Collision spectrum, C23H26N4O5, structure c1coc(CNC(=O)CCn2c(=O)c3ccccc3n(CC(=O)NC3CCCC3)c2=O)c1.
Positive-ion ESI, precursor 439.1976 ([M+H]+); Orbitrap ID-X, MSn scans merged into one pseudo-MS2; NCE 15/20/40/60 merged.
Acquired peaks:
big peaks (above 30% of base peak): 354.108 [C18H16N3O5+], 342.145 [C18H20N3O4+], 203.045 [C10H7N2O3+], 175.050 [C9H7N2O2+], 132.044 [C8H6NO+], 81.033 [C5H5O+]
mid-size peaks (5-30%): 439.197 [C23H27N4O5+], 257.056 [C13H9N2O4+], 217.061 [C11H9N2O3+], 202.061 [C10H8N3O2+], 110.060 [C6H8NO+], 53.038 [C4H5+]
